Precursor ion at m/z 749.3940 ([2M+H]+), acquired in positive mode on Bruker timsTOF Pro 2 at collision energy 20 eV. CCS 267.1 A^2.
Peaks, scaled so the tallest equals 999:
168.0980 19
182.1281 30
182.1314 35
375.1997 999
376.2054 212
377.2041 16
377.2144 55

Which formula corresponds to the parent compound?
C17H25F3N4O2
Name:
3-[(5,6-diethyl-3-oxo-2,3-dihydropyridazin-4-yl)methyl]-1-[4-(trifluoromethyl)cyclohexyl]urea
Structure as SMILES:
C(NC(=O)NC1CCC(C(F)(F)F)CC1)c1c(CC)c(CC)n[nH]c1=O
